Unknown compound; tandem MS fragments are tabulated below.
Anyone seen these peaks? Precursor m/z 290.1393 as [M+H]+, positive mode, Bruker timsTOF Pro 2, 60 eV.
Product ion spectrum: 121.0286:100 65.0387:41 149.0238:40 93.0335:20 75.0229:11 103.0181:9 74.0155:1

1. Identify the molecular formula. C16H19NO4
2. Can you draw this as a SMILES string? O=C(O)c1cccc(C(=O)N(CC2CCOC2)C2CC2)c1
3. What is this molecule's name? 3-{cyclopropyl[(oxolan-3-yl)methyl]carbamoyl}benzoic acid
